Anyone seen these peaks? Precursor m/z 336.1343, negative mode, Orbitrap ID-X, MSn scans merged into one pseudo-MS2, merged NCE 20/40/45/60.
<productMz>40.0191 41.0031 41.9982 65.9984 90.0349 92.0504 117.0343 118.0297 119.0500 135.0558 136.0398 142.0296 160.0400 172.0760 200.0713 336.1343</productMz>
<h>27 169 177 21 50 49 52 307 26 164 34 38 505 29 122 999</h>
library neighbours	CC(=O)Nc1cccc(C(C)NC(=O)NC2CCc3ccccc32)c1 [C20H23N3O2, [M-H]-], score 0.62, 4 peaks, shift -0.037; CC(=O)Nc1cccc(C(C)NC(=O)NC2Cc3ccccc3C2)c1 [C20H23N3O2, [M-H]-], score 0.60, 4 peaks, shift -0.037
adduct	[M-H]-
candidate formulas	C9H17F2N9O3 (-2.0 ppm), C19H19N3O3 (-3.2 ppm), C12H24F4NO3P (-4.2 ppm); 24 CHNOPSFCl formulas within 5 ppm
formula	C19H19N3O3
precursor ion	C19H18N3O3-
fragments	160.0400 C9H6NO2-; 118.0297 C7H4NO-; 41.9982 CNO-
diagnostic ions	41.9982 = cyanate
groups	amide; benzene ring; pyridine
smiles	O=c1cc(NCCCNC(=O)c2ccc(C)nc2)c2ccccc2o1
name	6-methyl-N-{3-[(2-oxo-2H-chromen-4-yl)amino]propyl}nicotinamide
